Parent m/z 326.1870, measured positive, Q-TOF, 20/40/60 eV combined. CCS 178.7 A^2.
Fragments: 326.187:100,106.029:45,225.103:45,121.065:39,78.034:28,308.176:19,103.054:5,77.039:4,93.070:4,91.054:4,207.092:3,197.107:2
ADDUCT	[M+H]+
NEUTRAL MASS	325.1790
CANDIDATE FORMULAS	C10H25FN7O2P (+1.8 ppm), C19H23N3O2 (+2.1 ppm), C16H27ClF3N (+4.0 ppm); 27 CHNOPSFCl formulas within 10 ppm
FORMULA	C19H23N3O2
FRAGMENTS	308.176 C19H22N3O+, 225.103 C14H13N2O+, 106.029 C6H4NO+, 103.054 C8H7+, 78.034 C5H4N+
SMILES	O=C(Nc1ccc(CCN2CCC(O)CC2)cc1)c1ccncc1
NAME	N-{4-[2-(4-hydroxypiperidin-1-yl)ethyl]phenyl}pyridine-4-carboxamide
